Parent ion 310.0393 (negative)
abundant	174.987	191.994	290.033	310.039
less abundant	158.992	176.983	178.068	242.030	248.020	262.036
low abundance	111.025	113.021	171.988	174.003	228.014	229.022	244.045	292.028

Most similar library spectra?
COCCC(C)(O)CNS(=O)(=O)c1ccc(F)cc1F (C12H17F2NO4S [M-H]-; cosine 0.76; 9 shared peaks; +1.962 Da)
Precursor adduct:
[M-H]-
Formula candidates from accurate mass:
C11H15F2NO3S2 (+1.4 ppm), C11H13ClF3N3S (-1.6 ppm), C6H17Cl2FN5O2P (-4.9 ppm), C9H15ClN3O5P (+9.0 ppm); 69 CHNOPSFCl formulas within 10 ppm
Give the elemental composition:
C11H15F2NO3S2
Which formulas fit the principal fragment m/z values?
290.033 C11H13FNO3S2-; 262.036 C10H10F2NO3S-; 248.020 C9H8F2NO3S-; 244.045 C10H11FNO3S-; 242.030 C10H9FNO3S-; 229.022 C9H8FNO3S-; 158.992 C6H4FO2S-; 113.021 C6H3F2-
Functional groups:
alcohol, sulfonamide, thioether, benzene ring, aryl fluoride
Please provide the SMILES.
CSCC(C)(O)CNS(=O)(=O)c1ccc(F)cc1F
Name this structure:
2,4-difluoro-N-[2-hydroxy-2-methyl-3-(methylsulfanyl)propyl]benzene-1-sulfonamide
MS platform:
Bruker timsTOF Pro 2
CE:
20 eV
Collision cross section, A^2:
163.1
